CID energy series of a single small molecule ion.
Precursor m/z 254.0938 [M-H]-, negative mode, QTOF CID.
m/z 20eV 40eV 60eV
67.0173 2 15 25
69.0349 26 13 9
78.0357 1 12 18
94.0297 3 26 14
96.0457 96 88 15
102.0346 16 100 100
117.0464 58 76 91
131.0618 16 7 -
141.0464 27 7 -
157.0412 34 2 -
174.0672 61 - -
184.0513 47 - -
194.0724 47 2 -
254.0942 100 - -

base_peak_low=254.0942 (C14H12N3O2-); base_peak_high=102.0346 (C7H4N-)
Composition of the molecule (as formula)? C14H13N3O2. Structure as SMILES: N#Cc1cccc(NCC(=O)NCc2ccco2)c1. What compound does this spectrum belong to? 2-[(3-cyanophenyl)amino]-N-[(furan-2-yl)methyl]acetamide.
